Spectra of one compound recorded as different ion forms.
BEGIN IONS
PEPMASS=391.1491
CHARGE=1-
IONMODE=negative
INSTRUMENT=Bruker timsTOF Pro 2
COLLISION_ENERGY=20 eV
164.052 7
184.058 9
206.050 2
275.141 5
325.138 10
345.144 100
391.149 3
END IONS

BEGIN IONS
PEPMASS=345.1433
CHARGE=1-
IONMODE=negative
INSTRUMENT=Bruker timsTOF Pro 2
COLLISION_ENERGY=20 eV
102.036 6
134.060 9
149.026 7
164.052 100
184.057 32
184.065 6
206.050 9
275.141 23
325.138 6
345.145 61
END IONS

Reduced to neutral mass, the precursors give 346.1509 from 391.1491 as [M+HCOO]-; 346.1506 from 345.1433 as [M-H]-.
1. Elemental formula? C16H21F3N2O3
2. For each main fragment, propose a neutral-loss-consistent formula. from the [M-H]- precursor, 325.138 C16H19F2N2O3-; 275.141 C15H19N2O3-; 184.065 C11H8N2O-; 164.052 C9H7FNO-; 134.060 C8H8NO-
3. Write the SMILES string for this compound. COc1ccc(C(NC(=O)NC2(C)CCOCC2)C(F)(F)F)cc1
4. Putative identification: 1-(4-methyloxan-4-yl)-3-[2,2,2-trifluoro-1-(4-methoxyphenyl)ethyl]urea
